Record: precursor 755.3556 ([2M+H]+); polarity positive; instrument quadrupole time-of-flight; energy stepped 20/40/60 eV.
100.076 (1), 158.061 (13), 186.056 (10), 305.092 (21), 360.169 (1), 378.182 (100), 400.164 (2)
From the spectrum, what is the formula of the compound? C22H23N3O3. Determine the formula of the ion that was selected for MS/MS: C44H47N6O6+. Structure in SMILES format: CCN(CC)C(=O)c1ccc(NC(=O)c2ccc3cc(OC)ccc3n2)cc1.
